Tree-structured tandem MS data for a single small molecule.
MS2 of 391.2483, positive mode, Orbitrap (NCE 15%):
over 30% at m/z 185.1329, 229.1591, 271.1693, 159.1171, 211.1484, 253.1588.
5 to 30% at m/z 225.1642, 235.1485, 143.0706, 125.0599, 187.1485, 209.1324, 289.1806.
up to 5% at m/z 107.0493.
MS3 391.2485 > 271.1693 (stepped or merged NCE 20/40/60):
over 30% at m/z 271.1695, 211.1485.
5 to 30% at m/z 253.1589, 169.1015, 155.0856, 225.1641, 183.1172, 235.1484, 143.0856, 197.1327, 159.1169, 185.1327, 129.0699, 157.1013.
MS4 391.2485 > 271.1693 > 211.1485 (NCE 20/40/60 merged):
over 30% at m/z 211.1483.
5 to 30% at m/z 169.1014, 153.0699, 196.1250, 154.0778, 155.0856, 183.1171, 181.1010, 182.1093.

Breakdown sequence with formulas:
C23H35O5+ -(C5H12O3)-> C18H23O2+ -(C2H4O2)-> C16H19+
Fragmented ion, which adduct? [M+H-H2O]+. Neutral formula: C23H36O6. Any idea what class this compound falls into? Organic acids and derivatives > Hydroxy acids and derivatives > Medium-chain hydroxy acids and derivatives. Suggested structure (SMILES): CCC(C)C(=O)OC1CCC=C2C=CC(C)C(CCC(O)CC(O)CC(=O)O)C21. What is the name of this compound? Mevinic acid.
